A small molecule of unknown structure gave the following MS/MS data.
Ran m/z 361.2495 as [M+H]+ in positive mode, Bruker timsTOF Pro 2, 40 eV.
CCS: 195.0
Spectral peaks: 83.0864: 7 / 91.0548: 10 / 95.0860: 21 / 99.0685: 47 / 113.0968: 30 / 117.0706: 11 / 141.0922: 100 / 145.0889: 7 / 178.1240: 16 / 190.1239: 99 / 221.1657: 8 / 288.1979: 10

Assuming [M+H]+, what neutral mass results? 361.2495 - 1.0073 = 360.2422 Da.
We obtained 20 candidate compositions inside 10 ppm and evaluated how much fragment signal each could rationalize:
C21H32N2O3 +2.6 ppm, 100%
C15H33N6O2P +5.4 ppm, 70%
C14H29FN8O2 +6.9 ppm, 70%
Formula C21H32N2O3 matches the most product ion signal (+2.6 ppm, 7 rings plus double bonds).
Main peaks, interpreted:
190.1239 C12H16NO+, loss of C9H17NO2
141.0922 C8H13O2+, loss of C13H20N2O
113.0968 C7H13O+, loss of C14H20N2O2
99.0685 C5H9NO+, loss of C16H24NO2
95.0860 C7H11+, loss of C14H22N2O3
ID: CCC1CC(C(=O)N(C)CC2OCCN(C)C2c2ccccc2)CCO1  FORMULA: C21H32N2O3
WARNING: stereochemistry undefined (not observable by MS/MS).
